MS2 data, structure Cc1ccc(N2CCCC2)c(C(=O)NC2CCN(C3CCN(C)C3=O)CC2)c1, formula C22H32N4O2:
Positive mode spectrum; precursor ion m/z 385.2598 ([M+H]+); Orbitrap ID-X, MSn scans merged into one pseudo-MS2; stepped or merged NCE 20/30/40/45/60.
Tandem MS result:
Major (over 30%): m/z 154.0651 [C11H8N+]	170.0965 [C12H12N+]	188.1070 [C12H14NO+]
Moderate (5 to 30%): m/z 91.0542 [C7H7+]	128.0620 [C10H8+]	143.0856 [C11H11+]	145.0648 [C10H9O+]	155.0729 [C11H9N+]	385.2598 [C22H33N4O2+]
Minor (up to 5%): m/z 95.0491 [C6H7O+]	127.0542 [C10H7+]	152.0620
